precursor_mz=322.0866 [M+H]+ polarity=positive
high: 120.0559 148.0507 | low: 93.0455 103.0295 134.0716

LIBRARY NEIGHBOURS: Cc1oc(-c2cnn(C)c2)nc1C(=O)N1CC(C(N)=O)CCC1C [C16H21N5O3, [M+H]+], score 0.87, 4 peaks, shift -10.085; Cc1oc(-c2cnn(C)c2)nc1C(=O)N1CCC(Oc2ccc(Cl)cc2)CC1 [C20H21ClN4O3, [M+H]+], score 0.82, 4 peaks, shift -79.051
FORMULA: C14H15N3O4S
PRECURSOR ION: C14H16N3O4S+
FRAGMENTS: 148.0507 C7H6N3O+; 120.0559 C6H6N3+; 93.0455 C5H5N2+
SMILES: c1ccc2c(n1)N(S(=O)(=O)c1cc(C)oc1C)C(C)C(=O)N2
INSTRUMENT: Bruker timsTOF Pro 2
COLLISION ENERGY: 60 eV
CCS: 167.7
